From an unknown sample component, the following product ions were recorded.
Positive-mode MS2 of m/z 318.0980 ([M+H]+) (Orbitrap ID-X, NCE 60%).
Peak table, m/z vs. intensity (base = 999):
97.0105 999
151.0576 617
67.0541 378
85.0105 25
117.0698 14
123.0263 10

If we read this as [M+H]+, the neutral should be 318.0980 - 1.0073 = 317.0907 Da.
Formula: C17H19NOS2, -0.3 ppm, RDBE 9 (one of 26 candidates at 5 ppm).
The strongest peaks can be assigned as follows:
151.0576 C9H11S+, loss of C8H9NOS
97.0105 C5H5S+, loss of C12H15NOS
67.0541 C5H7+, loss of C12H13NOS2
The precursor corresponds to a C17H19NOS2 species with structure CSc1ccccc1NC(=O)C1(c2cccs2)CCCC1.
